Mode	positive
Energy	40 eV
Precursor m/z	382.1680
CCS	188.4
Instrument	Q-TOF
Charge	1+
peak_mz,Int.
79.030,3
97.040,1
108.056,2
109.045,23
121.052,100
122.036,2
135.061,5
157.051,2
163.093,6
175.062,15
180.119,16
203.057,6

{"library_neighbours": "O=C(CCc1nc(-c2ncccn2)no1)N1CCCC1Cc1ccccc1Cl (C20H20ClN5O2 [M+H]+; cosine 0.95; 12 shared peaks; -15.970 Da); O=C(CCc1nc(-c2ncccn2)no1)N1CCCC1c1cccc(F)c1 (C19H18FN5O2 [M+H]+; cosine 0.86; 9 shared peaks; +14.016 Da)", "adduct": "[M+H]+", "candidate_formulas": "C20H20FN5O2 (+1.6 ppm), C12H21F6N5O2 (+2.0 ppm), C18H19F4N5 (+8.0 ppm), C11H24ClN9O4 (-8.5 ppm), C10H23F4N7O2S (+9.8 ppm); 81 CHNOPSFCl formulas within 10 ppm", "formula": "C20H20FN5O2", "fragments": "203.057 C9H7N4O2+; 180.119 C11H15FN+; 109.045 C7H6F+", "name": "1-{2-[(4-fluorophenyl)methyl]pyrrolidin-1-yl}-3-[3-(pyrimidin-2-yl)-1,2,4-oxadiazol-5-yl]propan-1-one", "smiles": "O=C(CCc1nc(-c2ncccn2)no1)N1CCCC1Cc1ccc(F)cc1"}
